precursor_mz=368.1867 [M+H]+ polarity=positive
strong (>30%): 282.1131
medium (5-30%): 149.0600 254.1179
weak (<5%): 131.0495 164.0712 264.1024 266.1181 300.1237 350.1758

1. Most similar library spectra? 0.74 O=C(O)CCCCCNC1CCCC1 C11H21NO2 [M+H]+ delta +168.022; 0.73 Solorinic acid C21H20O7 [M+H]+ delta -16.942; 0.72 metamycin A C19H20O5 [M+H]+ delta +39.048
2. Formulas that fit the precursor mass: C16H31Cl2N3O2 (+0.2 ppm), C15H25N7O2S (+1.0 ppm), C22H25NO4 (+2.9 ppm), C17H31F2NOS2 (-5.7 ppm); 53 CHNOPSFCl formulas within 10 ppm
3. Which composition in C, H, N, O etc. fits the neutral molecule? C22H25NO4
4. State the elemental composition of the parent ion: C22H26NO4+
5. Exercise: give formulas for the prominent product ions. 282.1131 C17H16NO3+, 254.1179 C16H16NO2+, 149.0600 C9H9O2+
6. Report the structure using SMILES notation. O=C(O)c1cccc(CCNC(=O)C(OC2CCCC2)c2ccccc2)c1
7. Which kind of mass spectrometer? Bruker timsTOF Pro 2
8. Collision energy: 20 eV
9. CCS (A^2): 186.4
